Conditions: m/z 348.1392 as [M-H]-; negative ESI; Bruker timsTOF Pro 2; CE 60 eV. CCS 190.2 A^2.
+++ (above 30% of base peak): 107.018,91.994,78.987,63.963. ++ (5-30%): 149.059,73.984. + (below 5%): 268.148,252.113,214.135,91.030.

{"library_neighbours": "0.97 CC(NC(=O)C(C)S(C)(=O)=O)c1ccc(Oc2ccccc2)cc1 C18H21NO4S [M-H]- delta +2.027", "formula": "C17H23N3O3S", "fragments": "107.018 C3H7O2S-, 78.987 CH3O2S-, 63.963 O2S-", "smiles": "CC(C(=O)Nc1cc(C(C)(C)C)nn1-c1ccccc1)S(C)(=O)=O"}
